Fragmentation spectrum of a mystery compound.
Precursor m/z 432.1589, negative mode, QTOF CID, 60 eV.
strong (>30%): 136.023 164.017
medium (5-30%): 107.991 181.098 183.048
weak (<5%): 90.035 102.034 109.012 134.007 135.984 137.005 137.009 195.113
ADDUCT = [M-H]-
FORMULA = C21H27N3O5S
SMILES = N1(CC(=O)Nc2sc3c(c2C(=O)OCC)CCC3)C(=O)NC2(CCC(C)CC2)C1=O
